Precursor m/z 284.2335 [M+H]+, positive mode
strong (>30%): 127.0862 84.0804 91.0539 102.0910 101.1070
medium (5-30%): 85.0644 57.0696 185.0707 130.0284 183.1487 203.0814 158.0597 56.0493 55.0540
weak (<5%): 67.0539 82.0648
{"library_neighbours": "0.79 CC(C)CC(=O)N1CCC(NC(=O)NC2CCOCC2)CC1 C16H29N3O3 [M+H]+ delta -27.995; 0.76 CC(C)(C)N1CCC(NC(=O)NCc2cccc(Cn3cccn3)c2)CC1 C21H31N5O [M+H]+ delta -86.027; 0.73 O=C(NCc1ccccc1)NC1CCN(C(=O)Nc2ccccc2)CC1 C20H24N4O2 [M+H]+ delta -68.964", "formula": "C15H29N3O2", "precursor_ion": "C15H30N3O2+", "fragments": "127.0862 C6H11N2O+, 102.0910 C5H12NO+, 101.1070 C5H13N2+, 85.0644 C5H9O+, 84.0804 C5H10N+", "smiles": "CC(C)(C)N1CCC(NC(=O)NCC2CCCO2)CC1", "instrument": "Orbitrap ID-X", "collision_energy": "45% (normalized)"}
